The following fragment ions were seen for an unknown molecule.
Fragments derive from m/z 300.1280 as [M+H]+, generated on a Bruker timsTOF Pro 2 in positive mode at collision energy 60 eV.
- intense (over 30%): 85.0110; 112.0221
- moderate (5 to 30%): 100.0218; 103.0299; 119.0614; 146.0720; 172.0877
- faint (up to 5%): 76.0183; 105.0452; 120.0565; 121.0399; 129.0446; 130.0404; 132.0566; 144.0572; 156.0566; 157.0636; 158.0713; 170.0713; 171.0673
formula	C15H17N5S
name	6-{4-[(4-methyl-1,3-thiazol-5-yl)methyl]piperazin-1-yl}pyridine-3-carbonitrile
smiles	Cc1ncsc1CN1CCN(c2ccc(C#N)cn2)CC1
